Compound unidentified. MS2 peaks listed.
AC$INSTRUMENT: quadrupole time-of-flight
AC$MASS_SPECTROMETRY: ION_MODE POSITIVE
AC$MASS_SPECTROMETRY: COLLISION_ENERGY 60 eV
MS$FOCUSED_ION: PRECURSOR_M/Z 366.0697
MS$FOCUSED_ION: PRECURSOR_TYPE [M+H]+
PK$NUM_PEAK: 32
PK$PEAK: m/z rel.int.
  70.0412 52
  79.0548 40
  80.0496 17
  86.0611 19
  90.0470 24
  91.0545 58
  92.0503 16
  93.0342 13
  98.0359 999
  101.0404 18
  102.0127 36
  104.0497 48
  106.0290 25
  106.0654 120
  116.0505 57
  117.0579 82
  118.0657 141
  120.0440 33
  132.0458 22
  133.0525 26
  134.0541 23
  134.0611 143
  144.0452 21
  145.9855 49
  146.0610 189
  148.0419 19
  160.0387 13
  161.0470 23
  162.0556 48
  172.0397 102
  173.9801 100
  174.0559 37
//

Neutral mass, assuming [M+H]+: 366.0697 - 1.0073 = 365.0624 Da.
Of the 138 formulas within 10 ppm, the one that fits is C14H15N5O3S2 (+2.2 ppm, RDBE 10).
MS2 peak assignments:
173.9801 C4H4N3OS2+, loss of C10H12N2O2
172.0397 C10H6NO2+, loss of C4H10N4OS2
146.0610 C9H8NO+, loss of C5H8N4O2S2
134.0611 C8H8NO+, loss of C6H8N4O2S2
118.0657 C8H8N+, loss of C6H8N4O3S2
117.0579 C8H7N+, loss of C6H9N4O3S2
106.0654 C7H8N+, loss of C7H8N4O3S2
Explained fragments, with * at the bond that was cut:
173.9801 *C(=O)CSc1nnc(N)s1
172.0397 *CC(=O)N1CC(*)Oc2ccccc21
134.0611 *C1CN(*)c2ccccc2O1
Taken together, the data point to 4-{2-[(5-amino-1,3,4-thiadiazol-2-yl)sulfanyl]acetyl}-N-methyl-3,4-dihydro-2H-1,4-benzoxazine-2-carboxamide (C14H15N5O3S2; CNC(=O)C1CN(C(=O)CSc2nnc(N)s2)c2ccccc2O1).
